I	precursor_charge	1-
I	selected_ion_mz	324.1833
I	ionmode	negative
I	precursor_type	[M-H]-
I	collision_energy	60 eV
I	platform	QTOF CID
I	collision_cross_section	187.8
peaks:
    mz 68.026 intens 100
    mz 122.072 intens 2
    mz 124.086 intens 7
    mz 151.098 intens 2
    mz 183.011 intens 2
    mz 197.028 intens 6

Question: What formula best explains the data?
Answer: C18H23N5O
Question: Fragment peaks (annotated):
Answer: 68.026 C2H2N3-
Question: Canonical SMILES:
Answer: O=C(NCc1ccc(C2CC2)cc1)N1CCCC(n2cncn2)C1
